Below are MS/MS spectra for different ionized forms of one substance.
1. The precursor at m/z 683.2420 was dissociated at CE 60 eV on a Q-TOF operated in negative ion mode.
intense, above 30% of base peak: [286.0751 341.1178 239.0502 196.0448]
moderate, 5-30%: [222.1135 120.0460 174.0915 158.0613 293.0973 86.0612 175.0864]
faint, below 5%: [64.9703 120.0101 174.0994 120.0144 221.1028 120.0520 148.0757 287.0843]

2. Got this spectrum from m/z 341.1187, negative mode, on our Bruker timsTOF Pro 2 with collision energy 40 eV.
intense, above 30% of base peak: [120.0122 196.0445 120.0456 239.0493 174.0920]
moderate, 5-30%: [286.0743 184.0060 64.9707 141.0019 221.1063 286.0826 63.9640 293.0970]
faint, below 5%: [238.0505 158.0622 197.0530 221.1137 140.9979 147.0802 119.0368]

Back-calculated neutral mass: 342.1246 from 683.2420 as [2M-H]-, 342.1260 from 341.1187 as [M-H]-.
formula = C15H22N2O5S
fragments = from the [2M-H]- precursor, 341.1178 C15H21N2O5S-, 286.0751 C12H16NO5S-, 222.1135 C12H16NO3-, 174.0915 C11H12NO-, 120.0460 C7H6NO-
smiles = c1ccc(S(=O)(=O)NCC=C)cc1C(=O)NCC(C)(CO)CO
